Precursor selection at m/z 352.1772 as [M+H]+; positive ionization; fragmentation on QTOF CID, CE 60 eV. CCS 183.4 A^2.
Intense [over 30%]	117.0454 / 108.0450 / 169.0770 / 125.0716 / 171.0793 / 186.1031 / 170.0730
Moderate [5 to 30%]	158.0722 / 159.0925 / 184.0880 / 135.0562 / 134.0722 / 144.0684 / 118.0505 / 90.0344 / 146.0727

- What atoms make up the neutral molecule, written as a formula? C19H21N5O2
- Identify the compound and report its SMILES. CC(=O)NCc1cc(OC2CCN(c3nccc(C)c3C#N)C2)ccn1
